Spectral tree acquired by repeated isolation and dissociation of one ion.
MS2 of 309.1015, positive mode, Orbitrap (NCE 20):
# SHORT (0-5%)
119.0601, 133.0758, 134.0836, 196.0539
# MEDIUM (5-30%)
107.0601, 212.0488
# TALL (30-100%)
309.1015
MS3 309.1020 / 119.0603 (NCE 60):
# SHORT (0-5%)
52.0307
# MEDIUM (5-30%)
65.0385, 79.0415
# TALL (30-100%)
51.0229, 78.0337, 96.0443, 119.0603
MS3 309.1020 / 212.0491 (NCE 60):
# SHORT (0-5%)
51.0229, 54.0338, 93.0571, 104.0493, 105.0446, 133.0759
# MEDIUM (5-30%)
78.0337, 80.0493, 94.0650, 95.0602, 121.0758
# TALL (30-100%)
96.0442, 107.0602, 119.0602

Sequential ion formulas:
C13H17N4O3S+, minus C6H10N2O3S gives C7H7N2+
C13H17N4O3S+, minus C5H7NO gives C8H10N3O2S+
{"adduct": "[M+H]+", "formula": "C13H16N4O3S", "smiles": "Cc1noc(C)c1S(=O)(=O)NC1CN(c2ccccn2)C1"}
